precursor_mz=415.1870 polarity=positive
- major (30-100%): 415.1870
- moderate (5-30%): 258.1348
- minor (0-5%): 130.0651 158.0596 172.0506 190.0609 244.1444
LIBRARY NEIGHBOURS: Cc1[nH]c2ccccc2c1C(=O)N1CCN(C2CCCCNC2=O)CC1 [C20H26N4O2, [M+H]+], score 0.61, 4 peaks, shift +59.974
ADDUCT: [M+H]+
CANDIDATE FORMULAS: C23H30N2OS2 (-0.6 ppm), C16H32Cl2N4O4 (-0.8 ppm), C23H22N6O2 (-1.7 ppm); 66 CHNOPSFCl formulas within 5 ppm
FORMULA: C23H22N6O2
FRAGMENTS: 258.1348 C13H16N5O+; 190.0609 C9H8N3O2+; 172.0506 C9H6N3O+
SMILES: O=C(Cc1c[nH]c2ccccc12)N1CCN(C(=O)c2cc(-c3ccncc3)n[nH]2)CC1
NAME: 2-(1H-INDOL-3-YL)-1-{4-[5-(PYRIDIN-4-YL)-1H-PYRAZOLE-3-CARBONYL]PIPERAZIN-1-YL}ETHAN-1-ONE
INSTRUMENT: Orbitrap ID-X
COLLISION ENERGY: 20% (normalized)
